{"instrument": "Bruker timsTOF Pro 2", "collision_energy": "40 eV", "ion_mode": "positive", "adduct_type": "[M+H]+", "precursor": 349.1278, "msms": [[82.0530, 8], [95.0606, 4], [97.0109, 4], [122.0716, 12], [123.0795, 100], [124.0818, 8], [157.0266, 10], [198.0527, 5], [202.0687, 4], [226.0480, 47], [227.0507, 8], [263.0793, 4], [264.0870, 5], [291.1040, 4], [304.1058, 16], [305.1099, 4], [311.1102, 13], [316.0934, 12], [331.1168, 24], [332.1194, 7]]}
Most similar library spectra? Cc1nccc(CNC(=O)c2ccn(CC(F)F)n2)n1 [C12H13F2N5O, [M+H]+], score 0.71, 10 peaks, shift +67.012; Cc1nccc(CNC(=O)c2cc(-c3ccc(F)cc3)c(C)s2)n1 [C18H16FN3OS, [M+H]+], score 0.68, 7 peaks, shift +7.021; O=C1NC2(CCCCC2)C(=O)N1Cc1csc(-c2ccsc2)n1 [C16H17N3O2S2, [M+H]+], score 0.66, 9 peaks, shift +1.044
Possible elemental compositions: C12H21FN6OS2 (+0.8 ppm), C17H15F3N4O (+2.1 ppm), C11H25FN2O5S2 (+4.7 ppm), C14H28Cl2FO2P (+5.0 ppm); 88 CHNOPSFCl formulas within 10 ppm
Which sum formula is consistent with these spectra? C17H15F3N4O
Candidate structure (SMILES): c1cc(C(F)(F)F)cc2cc(C(=O)NCc3ccnc(C)n3)n(C)c12
Chemical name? 1-methyl-N-[(2-methylpyrimidin-4-yl)methyl]-5-(trifluoromethyl)-1H-indole-2-carboxamide
